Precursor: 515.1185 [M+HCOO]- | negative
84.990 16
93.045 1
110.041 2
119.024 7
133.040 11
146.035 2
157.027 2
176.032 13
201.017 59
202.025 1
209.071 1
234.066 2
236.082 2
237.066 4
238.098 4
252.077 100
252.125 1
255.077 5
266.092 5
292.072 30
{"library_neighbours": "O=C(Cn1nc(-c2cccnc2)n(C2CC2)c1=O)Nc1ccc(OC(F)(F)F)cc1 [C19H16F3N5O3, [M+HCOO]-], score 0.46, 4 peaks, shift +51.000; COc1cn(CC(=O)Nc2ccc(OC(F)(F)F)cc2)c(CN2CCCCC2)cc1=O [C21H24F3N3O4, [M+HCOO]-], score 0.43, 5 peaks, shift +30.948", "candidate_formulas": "C23H17F3N4O4 (+0.2 ppm), C16H31ClF3N2O2PS2 (-0.5 ppm), C23H29Cl2O4P (+4.8 ppm); 199 CHNOPSFCl formulas within 5 ppm", "formula": "C23H17F3N4O4", "fragments": "292.072 C16H10N3O3-, 266.092 C15H12N3O2-, 252.077 C14H10N3O2-, 201.017 C9H4F3O2-, 84.990 CF3O-", "rdbe": "16", "smiles": "O=C(Cn1c(=O)n(Cc2ccccc2)c(=O)c2ncccc21)Nc1ccc(OC(F)(F)F)cc1", "instrument": "Orbitrap ID-X", "collision_energy": "NCE 60%"}
